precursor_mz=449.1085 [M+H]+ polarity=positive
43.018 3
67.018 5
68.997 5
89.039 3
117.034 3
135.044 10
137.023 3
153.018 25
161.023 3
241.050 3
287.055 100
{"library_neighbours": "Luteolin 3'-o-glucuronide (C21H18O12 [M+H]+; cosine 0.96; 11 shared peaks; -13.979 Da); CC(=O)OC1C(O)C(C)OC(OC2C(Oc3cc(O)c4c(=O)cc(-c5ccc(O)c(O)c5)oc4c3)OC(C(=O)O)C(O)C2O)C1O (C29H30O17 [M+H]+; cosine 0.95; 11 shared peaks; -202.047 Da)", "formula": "C21H20O11", "precursor_ion": "C21H21O11+", "class": "Phenylpropanoids and polyketides > Flavonoids > Flavonoid glycosides", "np_class": "Shikimates and Phenylpropanoids > Flavonoids > Flavones", "smiles": "O=c1cc(-c2ccc(O)c(O)c2)oc2cc(OC3OC(CO)C(O)C(O)C3O)cc(O)c12", "name": "Cynaroside", "instrument": "Orbitrap ID-X, MSn scans merged into one pseudo-MS2", "collision_energy": "stepped or merged NCE 20/30/40/60"}
